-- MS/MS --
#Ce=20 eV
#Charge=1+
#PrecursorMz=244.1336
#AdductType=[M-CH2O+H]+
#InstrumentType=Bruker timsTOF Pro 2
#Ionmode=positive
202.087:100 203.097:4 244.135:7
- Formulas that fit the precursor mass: C9H19N7OS (-1.1 ppm), C16H19NO3 (+1.4 ppm), C11H20ClN5O (+4.6 ppm), C14H16FN5 (-7.6 ppm); 13 CHNOPSFCl formulas within 10 ppm
- From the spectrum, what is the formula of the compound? C16H19NO3
- Annotation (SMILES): O=C(O)Cc1ccc(NC(=O)C2CCC=CCC2)cc1
